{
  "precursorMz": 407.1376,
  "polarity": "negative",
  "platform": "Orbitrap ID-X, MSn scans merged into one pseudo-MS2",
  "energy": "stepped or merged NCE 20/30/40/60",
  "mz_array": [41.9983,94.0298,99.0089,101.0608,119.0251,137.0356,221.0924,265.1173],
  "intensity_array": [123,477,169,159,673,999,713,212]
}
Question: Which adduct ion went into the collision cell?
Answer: [M+Cl]-
Question: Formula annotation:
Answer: C20H24N2O5
Question: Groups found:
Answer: carboxylic acid; amide; alcohol; benzene ring; pyridine
Question: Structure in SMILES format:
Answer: CC(C)CC(=O)NCCn1cc(C(=O)O)c(=O)cc1C(O)c1ccccc1
Question: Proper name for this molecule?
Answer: 3-Pyridinecarboxylic acid, 1,4-dihydro-6-(hydroxyphenylmethyl)-1-[2-[(3-methyl-1-oxobutyl)amino]ethyl]-4-oxo-
